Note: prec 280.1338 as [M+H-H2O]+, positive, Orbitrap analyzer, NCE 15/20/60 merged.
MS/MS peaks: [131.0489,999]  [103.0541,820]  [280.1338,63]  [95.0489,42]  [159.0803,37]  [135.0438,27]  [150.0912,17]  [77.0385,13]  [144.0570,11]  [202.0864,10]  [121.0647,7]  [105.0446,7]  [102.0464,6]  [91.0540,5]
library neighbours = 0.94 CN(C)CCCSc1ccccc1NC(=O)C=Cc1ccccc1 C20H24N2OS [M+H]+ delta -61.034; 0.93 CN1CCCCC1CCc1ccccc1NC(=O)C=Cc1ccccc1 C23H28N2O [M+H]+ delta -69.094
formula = C18H19NO3
fragments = 131.0489 C9H7O+; 103.0541 C8H7+; 95.0489 C6H7O+
class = Cinnamic acid amides
smiles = COc1ccc(C(O)CNC(=O)C=Cc2ccccc2)cc1
name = (-)-aegeline
reported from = Aegle marmelos, Zanthoxylum coriaceum, Zanthoxylum acuminatum
